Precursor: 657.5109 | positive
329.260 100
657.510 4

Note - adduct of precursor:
[2M+H]+
From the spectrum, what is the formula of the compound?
C21H32N2O
Major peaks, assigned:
329.260 C21H33N2O+
Instrument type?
Bruker timsTOF Pro 2
Energy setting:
20 eV
CCS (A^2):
263.1
